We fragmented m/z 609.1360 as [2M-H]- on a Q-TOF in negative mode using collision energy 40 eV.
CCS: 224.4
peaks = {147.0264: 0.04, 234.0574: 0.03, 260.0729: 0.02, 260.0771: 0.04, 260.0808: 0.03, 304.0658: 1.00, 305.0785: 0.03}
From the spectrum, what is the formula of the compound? C15H15NO4S
Exercise: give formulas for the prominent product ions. 304.0658 C15H14NO4S-; 147.0264 C9H7S-
Structure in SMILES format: Cc1c(C(=O)N2CCOC(C(=O)O)C2)sc2ccccc12
